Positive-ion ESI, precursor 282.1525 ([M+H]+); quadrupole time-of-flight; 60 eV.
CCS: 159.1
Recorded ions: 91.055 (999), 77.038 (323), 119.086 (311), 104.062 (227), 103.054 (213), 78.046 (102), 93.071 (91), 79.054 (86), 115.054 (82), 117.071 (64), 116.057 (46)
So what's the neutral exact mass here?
281.1449
PRECURSOR_FORMULA:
C15H24NO2S+
Major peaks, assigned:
119.086 C9H11+, 104.062 C8H8+, 103.054 C8H7+, 79.054 C6H7+, 77.038 C6H5+
Fragment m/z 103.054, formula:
C8H7+
Going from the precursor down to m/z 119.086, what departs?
C6H13NO2S
Any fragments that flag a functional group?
77.038 = phenyl
Molecular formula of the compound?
C15H23NO2S
Rings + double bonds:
5
Does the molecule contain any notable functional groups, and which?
sulfonamide, benzene ring
Structural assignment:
Cc1cc(C)cc(C)c1S(=O)(=O)N(C)C(C)C1CC1
Name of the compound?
N-(1-cyclopropylethyl)-N,2,4,6-tetramethylbenzene-1-sulfonamide
